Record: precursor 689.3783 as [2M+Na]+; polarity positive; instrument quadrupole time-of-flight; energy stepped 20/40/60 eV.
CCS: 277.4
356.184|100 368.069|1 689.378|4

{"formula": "C19H27NO4", "fragments": "356.184 C19H27NNaO4+"}
